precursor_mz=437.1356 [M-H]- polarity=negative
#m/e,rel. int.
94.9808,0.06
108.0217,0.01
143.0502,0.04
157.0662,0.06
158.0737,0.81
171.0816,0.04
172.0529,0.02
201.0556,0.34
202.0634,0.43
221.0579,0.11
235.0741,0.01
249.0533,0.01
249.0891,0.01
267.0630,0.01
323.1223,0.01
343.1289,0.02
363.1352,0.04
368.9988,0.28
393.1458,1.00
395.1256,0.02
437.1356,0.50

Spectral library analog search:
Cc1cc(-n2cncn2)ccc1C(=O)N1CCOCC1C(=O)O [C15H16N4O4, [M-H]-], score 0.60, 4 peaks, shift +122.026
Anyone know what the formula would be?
C26H21F3O3
Deduce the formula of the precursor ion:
C26H20F3O3-
What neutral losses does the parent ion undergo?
CO2 (carbon dioxide) to 393.1458
Number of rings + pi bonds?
15
Suggested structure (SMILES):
CC#CC(CC(=O)O)c1ccc(OCc2cccc(-c3ccc(C(F)(F)F)cc3)c2)cc1
Instrument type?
Orbitrap ID-X
CE:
NCE 15%
